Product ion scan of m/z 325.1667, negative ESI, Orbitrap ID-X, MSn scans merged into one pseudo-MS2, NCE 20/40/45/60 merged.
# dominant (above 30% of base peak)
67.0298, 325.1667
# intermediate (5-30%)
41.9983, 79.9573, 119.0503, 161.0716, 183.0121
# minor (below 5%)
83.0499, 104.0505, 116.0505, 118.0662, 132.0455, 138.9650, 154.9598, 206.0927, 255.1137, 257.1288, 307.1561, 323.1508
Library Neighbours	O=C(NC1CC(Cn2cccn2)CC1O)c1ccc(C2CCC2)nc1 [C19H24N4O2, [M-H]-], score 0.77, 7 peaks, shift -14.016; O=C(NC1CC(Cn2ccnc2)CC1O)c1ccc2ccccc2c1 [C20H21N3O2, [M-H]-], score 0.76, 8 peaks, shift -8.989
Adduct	[M-H]-
Formula	C18H22N4O2
Fragments	307.1561 C18H19N4O-, 161.0716 C9H9N2O-, 118.0662 C8H8N-, 67.0298 C3H3N2-, 41.9983 CNO-
Neutral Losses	H2O (water) to 307.1561
Smiles	N(C(=O)c1ccnc2c1CCC2)C1CC(Cn2cccn2)CC1O
